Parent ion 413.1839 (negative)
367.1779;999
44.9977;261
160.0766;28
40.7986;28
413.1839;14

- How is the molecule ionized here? [M+HCOO]-
- Monoisotopic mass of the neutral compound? 368.1848
- What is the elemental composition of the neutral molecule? C20H24N4O3
- Identify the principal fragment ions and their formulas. 367.1779 C20H23N4O3-
- Suggested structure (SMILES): O=C1CCc2cc(CC(=O)NC3CC(Cn4cccn4)CC3O)ccc2N1
- MS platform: Orbitrap ID-X
- CE: NCE 15%
